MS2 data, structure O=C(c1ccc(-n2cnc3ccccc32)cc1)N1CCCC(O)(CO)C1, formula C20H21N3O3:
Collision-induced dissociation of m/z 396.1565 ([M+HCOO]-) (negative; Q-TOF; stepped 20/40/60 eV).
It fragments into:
94.0311	2
117.0460	17
128.0726	2
193.0769	33
237.0659	23
250.0979	10
275.1402	3
300.1141	6
314.1282	31
332.1420	3
333.1460	2
350.1505	100
396.1551	20
